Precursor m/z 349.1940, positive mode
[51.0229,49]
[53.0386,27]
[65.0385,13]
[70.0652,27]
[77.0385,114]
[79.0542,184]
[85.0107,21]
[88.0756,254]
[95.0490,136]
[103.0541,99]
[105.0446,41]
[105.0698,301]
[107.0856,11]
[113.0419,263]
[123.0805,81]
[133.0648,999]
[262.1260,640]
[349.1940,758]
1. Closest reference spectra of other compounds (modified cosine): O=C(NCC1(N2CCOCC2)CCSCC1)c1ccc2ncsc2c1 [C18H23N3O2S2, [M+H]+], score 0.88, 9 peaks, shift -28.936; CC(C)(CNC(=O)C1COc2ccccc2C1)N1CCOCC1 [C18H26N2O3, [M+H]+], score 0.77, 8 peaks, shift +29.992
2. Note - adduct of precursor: [M+H]+
3. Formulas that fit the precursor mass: C11H24N8O5 (-0.7 ppm), C19H28N2O2S (-1.2 ppm), C14H29ClN6S (+1.2 ppm), C21H29ClO2 (+3.2 ppm); 19 CHNOPSFCl formulas within 5 ppm
4. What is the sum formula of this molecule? C19H28N2O2S
5. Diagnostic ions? 77.0385 = phenyl
6. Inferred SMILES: Cc1ccc(C)c(C(=O)NCC2(N3CCOCC3)CCSCC2)c1
7. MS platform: Orbitrap ID-X, MSn scans merged into one pseudo-MS2
8. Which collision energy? stepped or merged NCE 20/30/40/60
